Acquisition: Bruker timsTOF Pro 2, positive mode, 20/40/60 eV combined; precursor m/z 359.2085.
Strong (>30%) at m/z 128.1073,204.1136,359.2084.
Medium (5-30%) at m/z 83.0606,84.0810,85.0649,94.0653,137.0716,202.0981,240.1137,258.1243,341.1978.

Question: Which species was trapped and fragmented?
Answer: [M+H]+
Question: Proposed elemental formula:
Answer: C19H26N4O3
Question: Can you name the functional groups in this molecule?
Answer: amide, secondary amine, benzene ring, pyrazole
Question: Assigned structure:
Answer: Cc1c(NC(=O)C(C)NCC2CCCO2)c(=O)n(-c2ccccc2)n1C
